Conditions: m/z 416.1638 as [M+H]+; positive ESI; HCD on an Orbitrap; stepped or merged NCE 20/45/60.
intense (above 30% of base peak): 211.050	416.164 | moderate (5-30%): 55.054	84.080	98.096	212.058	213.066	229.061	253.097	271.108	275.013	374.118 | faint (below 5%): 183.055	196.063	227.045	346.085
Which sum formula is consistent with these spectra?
C21H25N3O4S
Compound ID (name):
8-[(2-METHYLPIPERIDINO)SULFONYL]-11-PROPYLPYRIDO[3,2-B][1,4]BENZOXAZEPIN-10(11H)-ONE
Output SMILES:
CCCN1C(=O)c2cc(S(=O)(=O)N3CCCCC3C)ccc2Oc2cccnc21
